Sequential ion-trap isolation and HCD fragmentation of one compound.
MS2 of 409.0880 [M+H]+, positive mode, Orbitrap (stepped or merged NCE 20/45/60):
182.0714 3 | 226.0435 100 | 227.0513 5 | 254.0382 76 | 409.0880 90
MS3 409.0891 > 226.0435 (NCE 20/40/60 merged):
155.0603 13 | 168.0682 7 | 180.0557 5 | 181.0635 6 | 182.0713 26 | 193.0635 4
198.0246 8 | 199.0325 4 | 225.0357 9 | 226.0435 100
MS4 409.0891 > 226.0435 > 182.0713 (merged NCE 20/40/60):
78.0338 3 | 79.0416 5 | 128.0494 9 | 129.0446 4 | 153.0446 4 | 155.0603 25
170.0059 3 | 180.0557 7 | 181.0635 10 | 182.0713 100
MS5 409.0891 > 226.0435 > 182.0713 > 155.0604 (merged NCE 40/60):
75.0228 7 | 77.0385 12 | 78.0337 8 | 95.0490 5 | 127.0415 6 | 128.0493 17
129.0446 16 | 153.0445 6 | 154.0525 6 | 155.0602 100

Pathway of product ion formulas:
C21H18ClN4OS+ -(C9H10ClNO)-> C12H8N3S+ -(CS)-> C11H8N3+ -(CHN)-> C10H7N2+
FORMULA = C21H17ClN4OS
SMILES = Nc1c(C(=O)NCCc2ccc(Cl)cc2)sc2nc(-c3ccncc3)ccc12
